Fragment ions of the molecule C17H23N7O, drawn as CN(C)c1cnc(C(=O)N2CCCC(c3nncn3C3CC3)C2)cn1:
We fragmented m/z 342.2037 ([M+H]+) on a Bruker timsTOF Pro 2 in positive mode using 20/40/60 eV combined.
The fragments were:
80.037 23 "C4H4N2+"; 95.061 81; 122.072 21 "C6H8N3+"; 150.066 80 "C7H8N3O+"; 176.118 2 "C10H14N3+"; 219.125 5 "C11H15N4O+"; 342.204 100 "C17H24N7O+"
